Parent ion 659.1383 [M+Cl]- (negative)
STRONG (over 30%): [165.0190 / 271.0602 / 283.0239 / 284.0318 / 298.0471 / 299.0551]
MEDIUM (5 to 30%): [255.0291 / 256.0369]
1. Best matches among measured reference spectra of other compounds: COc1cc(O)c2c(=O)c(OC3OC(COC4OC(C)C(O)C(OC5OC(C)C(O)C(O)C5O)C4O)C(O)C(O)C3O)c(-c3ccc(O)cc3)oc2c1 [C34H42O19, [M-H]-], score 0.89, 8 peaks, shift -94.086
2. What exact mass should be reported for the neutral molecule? 624.1690
3. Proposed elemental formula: C28H32O16
4. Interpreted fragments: 299.0551 C16H11O6-; 271.0602 C15H11O5-
5. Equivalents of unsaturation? 13
6. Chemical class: Phenylpropanoids and polyketides > Flavonoids > Flavonoid glycosides
7. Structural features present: phenol, alcohol, methoxy, glycoside, benzene ring
8. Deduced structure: COc1cc(O)c2c(=O)c(OC3OC(CO)C(O)C(O)C3O)c(-c3ccc(OC4OC(CO)C(O)C(O)C4O)cc3)oc2c1
9. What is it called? Complanatuside
10. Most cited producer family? Fabaceae
11. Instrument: Orbitrap ID-X
12. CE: NCE 60
